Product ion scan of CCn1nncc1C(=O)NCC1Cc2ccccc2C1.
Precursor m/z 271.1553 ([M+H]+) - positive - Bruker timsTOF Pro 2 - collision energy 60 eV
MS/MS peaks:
ProductMz  I          assignment
91.0545    100        C7H7+
115.0547   29         C9H7+
116.0621   25         C9H8+
128.0623   24         C10H8+
129.0698   15         C10H9+
127.0545   10         C10H7+
131.0856   7          C10H11+
70.0407    7          C2H4N3+
70.0294    3          C3H4NO+
103.0544   3          C8H7+
89.0396    2          C7H5+
77.0394    2          C6H5+
Collision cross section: 162.1
